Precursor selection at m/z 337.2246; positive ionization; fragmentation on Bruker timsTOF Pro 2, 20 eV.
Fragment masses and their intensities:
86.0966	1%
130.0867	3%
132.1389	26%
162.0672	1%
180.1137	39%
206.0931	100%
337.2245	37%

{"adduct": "[M+H]+", "formula": "C17H28N4O3", "smiles": "CCOCC(NC(=O)Nc1cccnc1N1CCOCC1)C(C)C"}
